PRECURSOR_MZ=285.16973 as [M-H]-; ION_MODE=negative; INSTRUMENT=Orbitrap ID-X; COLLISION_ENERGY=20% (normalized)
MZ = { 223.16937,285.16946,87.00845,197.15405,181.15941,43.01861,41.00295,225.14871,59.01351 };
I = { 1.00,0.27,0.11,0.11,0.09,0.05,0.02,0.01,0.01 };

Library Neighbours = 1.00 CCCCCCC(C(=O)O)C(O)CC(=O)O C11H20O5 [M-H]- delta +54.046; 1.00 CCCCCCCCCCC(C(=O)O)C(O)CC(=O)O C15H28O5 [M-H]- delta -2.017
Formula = C15H26O5
Fragments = 223.16937 C14H23O2-, 197.15405 C12H21O2-, 87.00845 C3H3O3-
Groups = carboxylic acid; alcohol
Smiles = CCCCCC=CCCCC(C(=O)O)C(O)CC(=O)O
Name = 2-dec-4-enyl-3-hydroxypentanedioic acid
